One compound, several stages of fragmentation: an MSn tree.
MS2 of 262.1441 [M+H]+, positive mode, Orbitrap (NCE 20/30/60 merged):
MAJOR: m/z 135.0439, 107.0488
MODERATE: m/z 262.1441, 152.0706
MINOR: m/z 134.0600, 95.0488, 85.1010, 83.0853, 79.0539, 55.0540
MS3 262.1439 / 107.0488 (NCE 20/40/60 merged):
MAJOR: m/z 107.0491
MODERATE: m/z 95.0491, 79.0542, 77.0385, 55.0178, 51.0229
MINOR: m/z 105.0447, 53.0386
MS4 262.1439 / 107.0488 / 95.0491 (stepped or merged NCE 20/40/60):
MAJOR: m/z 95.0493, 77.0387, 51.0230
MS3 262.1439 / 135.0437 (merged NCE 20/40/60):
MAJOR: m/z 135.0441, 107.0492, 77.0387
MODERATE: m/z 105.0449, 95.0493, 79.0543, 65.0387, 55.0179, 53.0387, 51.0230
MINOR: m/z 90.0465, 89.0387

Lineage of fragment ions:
C15H20NO3+, minus C8H13NO2 gives C7H7O+, minus C gives C6H7O+
C15H20NO3+, minus C7H13NO gives C8H7O2+
Chemical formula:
C15H19NO3
Structure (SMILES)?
c1(CNC(=O)CCC2CCC2)ccc(C(=O)O)cc1
